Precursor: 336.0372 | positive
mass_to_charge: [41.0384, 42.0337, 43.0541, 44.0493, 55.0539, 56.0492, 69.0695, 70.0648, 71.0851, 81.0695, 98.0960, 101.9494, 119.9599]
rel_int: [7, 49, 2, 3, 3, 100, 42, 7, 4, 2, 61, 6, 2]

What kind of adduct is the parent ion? [M+H]+
Computed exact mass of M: 335.0303
What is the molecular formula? C11H18BrN3O2S
Fragment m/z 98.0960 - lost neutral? C5H7BrN2O2S
Proposed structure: Cc1nn(S(=O)(=O)N2CCC(C)CC2)c(C)c1Br
Instrument: Orbitrap ID-X
Which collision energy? 60% (normalized)
